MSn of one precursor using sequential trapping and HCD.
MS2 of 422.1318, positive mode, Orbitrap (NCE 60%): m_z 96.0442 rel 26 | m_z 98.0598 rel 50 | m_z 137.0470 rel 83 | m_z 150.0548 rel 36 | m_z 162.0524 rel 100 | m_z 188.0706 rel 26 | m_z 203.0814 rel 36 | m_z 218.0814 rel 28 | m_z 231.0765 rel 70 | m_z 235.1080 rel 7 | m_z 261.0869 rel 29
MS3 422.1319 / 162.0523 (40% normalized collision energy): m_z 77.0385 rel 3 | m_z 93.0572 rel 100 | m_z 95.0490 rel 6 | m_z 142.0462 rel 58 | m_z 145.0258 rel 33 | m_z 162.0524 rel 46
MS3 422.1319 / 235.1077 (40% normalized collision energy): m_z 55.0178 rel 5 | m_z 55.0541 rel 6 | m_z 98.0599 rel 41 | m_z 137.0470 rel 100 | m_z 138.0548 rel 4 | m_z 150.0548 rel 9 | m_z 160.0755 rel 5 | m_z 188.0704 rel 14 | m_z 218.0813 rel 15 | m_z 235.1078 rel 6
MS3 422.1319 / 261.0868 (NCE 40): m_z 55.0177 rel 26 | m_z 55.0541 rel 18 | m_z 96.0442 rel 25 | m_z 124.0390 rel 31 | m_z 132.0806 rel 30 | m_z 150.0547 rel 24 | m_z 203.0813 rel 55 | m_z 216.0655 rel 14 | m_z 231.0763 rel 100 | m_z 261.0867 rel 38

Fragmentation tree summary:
C20H19F3N3O4+, minus C13H12N2O4 gives C7H7F3N+
C20H19F3N3O4+, minus C8H4F3NO gives C12H15N2O3+
C20H19F3N3O4+, minus C7H6F3N gives C13H13N2O4+
Which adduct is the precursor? [M+H]+
What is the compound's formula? C20H18F3N3O4
Structure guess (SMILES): C1C(CNC(=O)Nc2cccc(C(F)(F)F)c2)CC(=O)N1c1ccc2c(c1)OCO2
